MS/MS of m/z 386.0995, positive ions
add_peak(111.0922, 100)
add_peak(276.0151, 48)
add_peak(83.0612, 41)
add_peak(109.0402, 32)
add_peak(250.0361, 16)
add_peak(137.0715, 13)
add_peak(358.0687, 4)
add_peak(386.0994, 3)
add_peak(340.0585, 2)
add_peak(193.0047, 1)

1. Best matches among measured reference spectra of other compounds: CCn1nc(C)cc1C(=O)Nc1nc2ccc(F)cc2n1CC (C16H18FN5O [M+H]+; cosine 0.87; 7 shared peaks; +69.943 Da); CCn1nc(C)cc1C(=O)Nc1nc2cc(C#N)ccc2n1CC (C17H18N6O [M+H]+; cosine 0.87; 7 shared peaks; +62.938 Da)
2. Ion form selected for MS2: [M+H]+
3. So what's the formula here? C16H15ClF3N5O
4. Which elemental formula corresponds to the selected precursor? C16H16ClF3N5O+
5. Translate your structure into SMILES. C(n1c(NC(=O)c2cc(C)nn2CC)nc2c(Cl)cccc21)C(F)(F)F
6. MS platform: Bruker timsTOF Pro 2
7. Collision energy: 40 eV
8. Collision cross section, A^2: 186.8
